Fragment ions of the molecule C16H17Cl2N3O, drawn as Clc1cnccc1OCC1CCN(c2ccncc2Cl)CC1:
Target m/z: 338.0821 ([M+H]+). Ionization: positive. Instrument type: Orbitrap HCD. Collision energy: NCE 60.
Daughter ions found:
69.0698 49 C5H9+
113.0026 15
114.0104 11 C5H5ClN+
127.0182 16
130.0054 16 C5H5ClNO+
139.0056 21 C6H4ClN2+
141.0213 100 C6H6ClN2+
155.0369 52 C7H8ClN2+
167.0370 28 C8H8ClN2+
175.1230 16 C11H15N2+
181.0527 29 C9H10ClN2+
209.0840 75 C11H14ClN2+
